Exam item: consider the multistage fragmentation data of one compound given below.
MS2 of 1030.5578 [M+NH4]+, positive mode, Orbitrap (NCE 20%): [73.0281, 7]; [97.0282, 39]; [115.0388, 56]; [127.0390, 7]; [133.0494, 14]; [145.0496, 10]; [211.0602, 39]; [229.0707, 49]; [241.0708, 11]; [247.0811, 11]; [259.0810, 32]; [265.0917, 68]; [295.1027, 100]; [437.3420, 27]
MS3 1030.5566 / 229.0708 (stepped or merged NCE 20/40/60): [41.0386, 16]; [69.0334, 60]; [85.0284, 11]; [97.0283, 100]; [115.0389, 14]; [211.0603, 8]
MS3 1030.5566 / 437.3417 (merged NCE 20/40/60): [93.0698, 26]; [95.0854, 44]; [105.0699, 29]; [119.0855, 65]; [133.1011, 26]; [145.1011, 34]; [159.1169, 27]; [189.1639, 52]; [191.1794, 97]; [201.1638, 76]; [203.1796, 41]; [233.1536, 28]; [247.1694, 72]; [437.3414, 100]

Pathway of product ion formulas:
C51H84NO20+, minus C41H71NO14 gives C10H13O6+
C51H84NO20+, minus C21H39NO18 gives C30H45O2+
Assigned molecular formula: C51H80O20
Compound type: Terpene glycosides
Tentative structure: OC1C(O)C(OC2CCC3(C)C(CCC4(C)C3CC=C3C5C(C)C(=C)CCC5(C(=O)O)CCC34C)C2(C)C)OC(COC2OCC(O)C(OC3OCC(O)C(O)C3O)C2O)C1OC1OCC(O)C(O)C1O
